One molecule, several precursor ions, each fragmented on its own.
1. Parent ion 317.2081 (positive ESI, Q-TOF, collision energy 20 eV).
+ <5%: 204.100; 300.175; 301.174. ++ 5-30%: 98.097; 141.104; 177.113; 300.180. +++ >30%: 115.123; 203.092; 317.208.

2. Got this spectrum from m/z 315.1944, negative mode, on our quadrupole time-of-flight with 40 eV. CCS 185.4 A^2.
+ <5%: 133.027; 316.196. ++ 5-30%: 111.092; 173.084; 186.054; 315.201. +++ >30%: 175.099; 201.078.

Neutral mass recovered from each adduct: 316.2008 from 317.2081 as [M+H]+; 316.2017 from 315.1944 as [M-H]-.
Q: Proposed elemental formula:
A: C16H24N6O
Q: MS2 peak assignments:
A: from the [M+H]+ precursor, 300.180 C16H22N5O+, 203.092 C10H11N4O+, 177.113 C9H13N4+, 115.123 C6H15N2+, 98.097 C6H12N+
Q: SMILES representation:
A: C1CCC(CN)N(C(=O)Nc2ccc3nnc(C(C)C)n3c2)C1
